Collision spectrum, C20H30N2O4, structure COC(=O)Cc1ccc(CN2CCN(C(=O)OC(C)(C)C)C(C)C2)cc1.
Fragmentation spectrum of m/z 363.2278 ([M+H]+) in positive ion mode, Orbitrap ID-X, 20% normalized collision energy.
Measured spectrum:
strong (>30%): 263.1747 307.1650
medium (5-30%): 57.0697 163.0752
weak (<5%): 99.0915
